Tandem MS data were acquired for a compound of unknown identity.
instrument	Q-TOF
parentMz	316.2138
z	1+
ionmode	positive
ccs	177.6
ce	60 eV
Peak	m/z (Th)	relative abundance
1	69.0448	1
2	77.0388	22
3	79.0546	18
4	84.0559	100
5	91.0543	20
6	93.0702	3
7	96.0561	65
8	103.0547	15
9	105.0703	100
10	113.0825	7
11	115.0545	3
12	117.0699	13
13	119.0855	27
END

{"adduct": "[M+H]+", "formula": "C17H25N5O", "groups": "urea; benzene ring", "smiles": "Cc1ccccc1C(NC(=O)NCc1ncnn1C)C(C)(C)C"}
